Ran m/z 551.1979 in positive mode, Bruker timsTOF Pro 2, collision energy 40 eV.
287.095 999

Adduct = [2M+Na]+
Formula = C12H16N4OS
Fragments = 287.095 C12H16N4NaOS+
